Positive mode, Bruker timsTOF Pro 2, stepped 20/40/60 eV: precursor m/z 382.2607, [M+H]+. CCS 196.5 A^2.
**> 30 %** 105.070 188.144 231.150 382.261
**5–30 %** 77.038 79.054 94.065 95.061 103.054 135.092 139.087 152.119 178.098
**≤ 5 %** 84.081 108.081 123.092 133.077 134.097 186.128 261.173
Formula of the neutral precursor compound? C22H31N5O
State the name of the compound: 3-(1-methyl-1H-pyrazol-4-yl)-N-[1-(2-phenylethyl)piperidin-4-yl]pyrrolidine-1-carboxamide
Connectivity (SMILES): c1nn(C)cc1C1CCN(C(=O)NC2CCN(CCc3ccccc3)CC2)C1
